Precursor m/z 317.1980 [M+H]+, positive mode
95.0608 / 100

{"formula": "C17H24N4O2", "fragments": "95.0608 C5H7N2+", "groups": "amide, tertiary amine, furan, pyrazole", "smiles": "CCc1ccc(C(=O)N2CCCN(Cc3cnn(C)c3)CC2)o1", "instrument": "Bruker timsTOF Pro 2", "collision_energy": "60 eV", "ccs": "177.2"}
